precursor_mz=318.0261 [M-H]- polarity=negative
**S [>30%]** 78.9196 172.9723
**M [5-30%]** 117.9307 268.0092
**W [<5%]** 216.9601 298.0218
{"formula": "C11H15BrFN3O2", "fragments": "268.0092 C10H11BrN3O-, 172.9723 C5H6BrN2-, 78.9196 Br-", "diagnostic_ions": "78.9196 = bromide", "smiles": "CCc1n[nH]c(C(=O)N2CC(F)CC2CO)c1Br", "instrument": "Bruker timsTOF Pro 2", "collision_energy": "40 eV", "ccs": "162.0"}
